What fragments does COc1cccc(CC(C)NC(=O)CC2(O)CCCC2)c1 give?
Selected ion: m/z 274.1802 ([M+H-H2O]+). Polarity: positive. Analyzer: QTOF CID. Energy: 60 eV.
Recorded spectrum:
| m/z | rel. int. | ion |
|---|---|---|
| 65.0385 | 8 | C5H5+ |
| 67.0538 | 3 | C5H7+ |
| 77.0385 | 30 | C6H5+ |
| 78.0465 | 24 | C6H6+ |
| 81.0699 | 4 | C6H9+ |
| 91.0546 | 96 | C7H7+ |
| 93.0704 | 2 | C7H9+ |
| 94.0416 | 3 | C6H6O+ |
| 106.0417 | 12 | C7H6O+ |
| 108.0571 | 5 | C7H8O+ |
| 115.0547 | 5 | C9H7+ |
| 119.0489 | 6 | C8H7O+ |
| 121.0653 | 100 | C8H9O+ |
| 134.0719 | 4 | C9H10O+ |
CCS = 164.7
